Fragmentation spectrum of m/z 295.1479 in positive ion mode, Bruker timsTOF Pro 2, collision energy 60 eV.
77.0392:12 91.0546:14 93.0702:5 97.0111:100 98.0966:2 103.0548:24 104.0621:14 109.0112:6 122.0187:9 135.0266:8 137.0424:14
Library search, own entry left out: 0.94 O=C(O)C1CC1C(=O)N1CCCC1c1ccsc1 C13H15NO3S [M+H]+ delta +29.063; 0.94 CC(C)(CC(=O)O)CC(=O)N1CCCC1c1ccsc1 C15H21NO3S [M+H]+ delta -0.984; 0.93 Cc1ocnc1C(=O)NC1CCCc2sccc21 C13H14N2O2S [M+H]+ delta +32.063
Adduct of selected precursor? [M+H]+
So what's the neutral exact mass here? 294.1402
Formula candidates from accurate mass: C15H22N2O2S (+1.4 ppm), C14H24ClFO3 (+2.8 ppm), C10H23ClN6S (+4.4 ppm), C8H19FN8OS (+6.7 ppm); 25 CHNOPSFCl formulas within 10 ppm
From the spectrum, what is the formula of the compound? C15H22N2O2S
For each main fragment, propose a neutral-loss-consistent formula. 137.0424 C8H9S+; 135.0266 C8H7S+; 122.0187 C7H6S+; 109.0112 C6H5S+; 97.0111 C5H5S+; 77.0392 C6H5+
Rings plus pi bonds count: 6
Which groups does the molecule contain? alcohol, urea, piperidine, thiophene
Structure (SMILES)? CC1C(O)CCCN1C(=O)NC(c1cccs1)C1CC1
